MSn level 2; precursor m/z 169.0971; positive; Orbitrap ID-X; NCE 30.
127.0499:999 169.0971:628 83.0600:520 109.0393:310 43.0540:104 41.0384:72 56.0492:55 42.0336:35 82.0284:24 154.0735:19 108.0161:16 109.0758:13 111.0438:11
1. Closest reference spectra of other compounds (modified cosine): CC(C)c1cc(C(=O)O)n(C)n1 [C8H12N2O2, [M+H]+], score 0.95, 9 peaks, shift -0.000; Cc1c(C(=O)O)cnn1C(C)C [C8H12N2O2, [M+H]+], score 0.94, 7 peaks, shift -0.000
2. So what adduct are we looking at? [M+H]+
3. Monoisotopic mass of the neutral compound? 168.0899
4. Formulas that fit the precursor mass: C8H12N2O2 (-0.3 ppm)
5. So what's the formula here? C8H12N2O2
6. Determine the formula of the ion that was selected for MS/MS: C8H13N2O2+
7. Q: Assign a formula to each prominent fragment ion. 127.0499 C5H7N2O2+, 109.0393 C5H5N2O+, 83.0600 C4H7N2+, 43.0540 C3H7+, 41.0384 C3H5+
8. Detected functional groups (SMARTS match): carboxylic acid; pyrazole
9. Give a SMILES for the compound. CC(C)c1nn(C)cc1C(=O)O
10. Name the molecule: 1-methyl-3-(propan-2-yl)-1H-pyrazole-4-carboxylic acid
